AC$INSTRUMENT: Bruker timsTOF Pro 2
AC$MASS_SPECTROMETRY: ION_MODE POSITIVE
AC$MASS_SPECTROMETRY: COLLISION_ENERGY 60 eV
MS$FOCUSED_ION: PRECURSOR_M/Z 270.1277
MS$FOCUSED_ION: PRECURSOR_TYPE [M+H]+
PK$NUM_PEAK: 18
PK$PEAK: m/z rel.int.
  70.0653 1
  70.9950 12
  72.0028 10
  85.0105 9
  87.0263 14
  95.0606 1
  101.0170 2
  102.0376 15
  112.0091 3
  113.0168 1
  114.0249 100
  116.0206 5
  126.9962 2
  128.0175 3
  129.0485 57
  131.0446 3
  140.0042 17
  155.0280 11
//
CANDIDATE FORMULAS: C20H15N (-0.1 ppm), C12H19N3O2S (+2.3 ppm), C11H21ClFNO3 (+3.8 ppm), C14H20ClNO2 (+8.1 ppm), C13H20NO3P (+8.7 ppm); 18 CHNOPSFCl formulas within 10 ppm
FORMULA: C12H19N3O2S
GROUPS: urea; thiazole
SMILES: CCc1csc(NC(=O)NC(C)C2CCCO2)n1
